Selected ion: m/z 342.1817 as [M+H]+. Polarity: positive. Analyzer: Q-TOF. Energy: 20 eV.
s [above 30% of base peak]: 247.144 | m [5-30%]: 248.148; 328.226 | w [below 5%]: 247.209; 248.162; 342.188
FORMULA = C19H23N3O3
GROUPS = amide; methoxy; pyridine; pyrrolidine
SMILES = COC1CC(COc2cccnc2)N(C(=O)Cc2ccncc2C)C1
